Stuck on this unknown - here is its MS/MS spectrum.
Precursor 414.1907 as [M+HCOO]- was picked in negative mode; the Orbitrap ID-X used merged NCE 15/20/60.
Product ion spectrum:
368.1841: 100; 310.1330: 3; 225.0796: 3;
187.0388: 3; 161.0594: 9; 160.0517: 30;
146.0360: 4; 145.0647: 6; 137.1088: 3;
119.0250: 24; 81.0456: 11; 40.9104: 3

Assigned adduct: [M+HCOO]-. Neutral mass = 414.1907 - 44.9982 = 369.1925 Da.
We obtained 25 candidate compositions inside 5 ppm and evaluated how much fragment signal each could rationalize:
C12H25F2N7O4 -3.0 ppm, 59%
C18H23N7O2 +3.2 ppm, 93%
C18H31N3OS2 +4.4 ppm, 89%
C10H27N9O4S +4.9 ppm, 55%
With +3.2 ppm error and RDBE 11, C18H23N7O2 fits the fragments better than the alternatives.
Can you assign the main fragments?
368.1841 C18H22N7O2-, loss of formic acid from the adduct (CH2O2)
160.0517 C8H6N3O-, loss of C11H18N4O3
145.0647 C8H7N3-, loss of C11H17N4O4
81.0456 C4H5N2-, loss of C15H19N5O4
The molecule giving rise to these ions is CC(C)(C)n1ncc(C(=O)Nc2ccc(OC)c(-n3nnnc3C)c2)c1C (C18H23N7O2).
